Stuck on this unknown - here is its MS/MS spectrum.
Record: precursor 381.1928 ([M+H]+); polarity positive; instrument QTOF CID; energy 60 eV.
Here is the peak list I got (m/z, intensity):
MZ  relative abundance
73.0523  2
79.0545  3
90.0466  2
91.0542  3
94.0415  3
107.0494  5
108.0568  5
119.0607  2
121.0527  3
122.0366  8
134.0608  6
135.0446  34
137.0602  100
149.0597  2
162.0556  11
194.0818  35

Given [M+H]+, one obtains M = 381.1928 - 1.0073 = 380.1855 Da.
The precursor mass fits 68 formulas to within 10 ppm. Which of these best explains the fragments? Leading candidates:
C14H24N10OS 0.0 ppm, 100%
C18H25FN4O4 -1.2 ppm, 100%
C21H24N4O3 +1.8 ppm, 100%
C19H29N2O4P -2.6 ppm, 100%
Tied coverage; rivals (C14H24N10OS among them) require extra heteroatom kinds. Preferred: C21H24N4O3, +1.8 ppm, RDBE 12.
Fragment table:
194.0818 C10H12NO3+, loss of C11H13N3
162.0556 C9H8NO2+, loss of C12H17N3O
137.0602 C8H9O2+, loss of C13H16N4O
135.0446 C8H7O2+, loss of C13H18N4O
134.0608 C8H8NO+, loss of C13H17N3O2
107.0494 C7H7O+, loss of C14H18N4O2; hydroxybenzyl
Observed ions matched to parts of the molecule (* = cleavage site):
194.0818 *Cc1ccc(OC)c(OCC(N)=O)c1
162.0556 *Cc1ccc(*)c(OCC(N)=O)c1
107.0494 *c1ccc(OC)c(*)c1
The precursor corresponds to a C21H24N4O3 species with structure COc1ccc(CN2CCCC2c2nc3ccccc3[nH]2)cc1OCC(N)=O.
